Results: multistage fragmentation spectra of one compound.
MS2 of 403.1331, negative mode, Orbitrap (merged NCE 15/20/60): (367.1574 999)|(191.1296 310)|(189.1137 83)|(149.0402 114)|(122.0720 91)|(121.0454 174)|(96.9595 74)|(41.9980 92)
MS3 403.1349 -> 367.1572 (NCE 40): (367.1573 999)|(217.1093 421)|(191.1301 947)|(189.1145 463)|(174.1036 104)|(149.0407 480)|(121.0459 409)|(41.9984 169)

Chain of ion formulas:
C20H21ClFN4O2- -(ClH)-> C20H20FN4O2-
Precursor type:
[M+Cl]-
Neutral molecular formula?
C20H21FN4O2
SMILES:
Cc1c(C(=O)N2CCCC(c3n[nH]c(C4CC4)n3)C2)oc2ccc(F)cc12
